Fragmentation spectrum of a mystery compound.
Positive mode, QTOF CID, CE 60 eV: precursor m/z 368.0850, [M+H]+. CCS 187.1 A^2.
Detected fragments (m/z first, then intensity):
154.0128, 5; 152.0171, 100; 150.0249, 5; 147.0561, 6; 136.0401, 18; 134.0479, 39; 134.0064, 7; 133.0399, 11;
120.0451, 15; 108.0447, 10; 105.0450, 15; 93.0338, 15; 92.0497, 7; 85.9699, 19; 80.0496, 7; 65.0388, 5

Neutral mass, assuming [M+H]+: 368.0850 - 1.0073 = 367.0777 Da.
Considering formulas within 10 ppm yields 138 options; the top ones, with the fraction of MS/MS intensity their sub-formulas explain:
C12H11F2N9OS +0.5 ppm, 100%
C14H17N5O3S2 +1.2 ppm, 100%
C12H16F6NO3P +1.4 ppm, 100%
Fragment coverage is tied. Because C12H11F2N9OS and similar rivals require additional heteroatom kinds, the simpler C14H17N5O3S2 is chosen (+1.2 ppm; RDBE 9).
Fragment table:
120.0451 C7H6NO+, loss of C7H12N4O2S2
108.0447 C6H6NO+, loss of C8H12N4O2S2
93.0338 C6H5O+, loss of C8H13N5O2S2
85.9699 C2NOS+, loss of C12H18N4O2S
80.0496 C5H6N+, loss of C9H12N4O3S2
Fragment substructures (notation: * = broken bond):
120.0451 *COc1ccccc1N*
108.0447 *Nc1ccccc1O*
93.0338 *Oc1ccccc1*
85.9699 *NC(=O)CS*
Everything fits CCOc1ccccc1Nc1nnc(SCC(=O)NC(=O)NC)s1, a C14H17N5O3S2 molecule.
